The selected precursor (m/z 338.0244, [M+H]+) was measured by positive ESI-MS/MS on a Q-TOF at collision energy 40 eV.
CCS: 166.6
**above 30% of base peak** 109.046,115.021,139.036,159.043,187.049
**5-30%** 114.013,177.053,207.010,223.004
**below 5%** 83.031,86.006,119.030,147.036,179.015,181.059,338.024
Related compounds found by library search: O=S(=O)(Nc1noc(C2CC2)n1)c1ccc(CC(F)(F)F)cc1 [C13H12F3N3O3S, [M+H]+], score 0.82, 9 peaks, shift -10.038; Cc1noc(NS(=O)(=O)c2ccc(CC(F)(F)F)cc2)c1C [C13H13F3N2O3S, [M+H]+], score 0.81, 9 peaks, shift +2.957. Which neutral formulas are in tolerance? C11H10F3N3O2S2 (+1.4 ppm), C9H17Cl2NO6S (+5.2 ppm), C8H17ClNO7PS (+5.7 ppm), C11H14Cl2N3O3P (+6.4 ppm), C10H18Cl2FNO2S2 (+9.3 ppm); 101 CHNOPSFCl formulas within 10 ppm. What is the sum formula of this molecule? C11H10F3N3O2S2. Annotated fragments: 223.004 C8H6F3O2S+; 159.043 C8H6F3+; 115.021 C5H7OS+. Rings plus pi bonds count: 7. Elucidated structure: CN(c1nncs1)S(=O)(=O)c1ccc(CC(F)(F)F)cc1.
